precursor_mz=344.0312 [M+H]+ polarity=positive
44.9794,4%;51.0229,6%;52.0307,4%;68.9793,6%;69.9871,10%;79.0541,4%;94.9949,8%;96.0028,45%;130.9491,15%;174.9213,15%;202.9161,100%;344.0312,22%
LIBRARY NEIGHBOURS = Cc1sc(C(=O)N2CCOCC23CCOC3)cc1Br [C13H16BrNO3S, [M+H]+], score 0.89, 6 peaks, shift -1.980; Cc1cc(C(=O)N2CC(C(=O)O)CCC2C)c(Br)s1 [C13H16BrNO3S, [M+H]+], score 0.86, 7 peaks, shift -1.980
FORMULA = C14H18BrNO2S
FRAGMENTS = 202.9161 C6H4BrOS+; 174.9213 C5H4BrS+; 96.0028 C5H4S+; 94.9949 C5H3S+; 79.0541 C6H7+; 52.0307 C4H4+; 51.0229 C4H3+
SMILES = Cc1cc(C(=O)N2CCC3(CO)CCCC23)c(Br)s1
INSTRUMENT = Orbitrap ID-X, MSn scans merged into one pseudo-MS2
COLLISION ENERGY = NCE 20/40/45/60 merged
